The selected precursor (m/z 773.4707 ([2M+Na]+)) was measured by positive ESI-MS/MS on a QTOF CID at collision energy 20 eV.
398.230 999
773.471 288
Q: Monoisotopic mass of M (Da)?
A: 375.2410
Q: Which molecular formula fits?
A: C22H33NO4
Q: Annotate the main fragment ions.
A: 398.230 C22H33NNaO4+
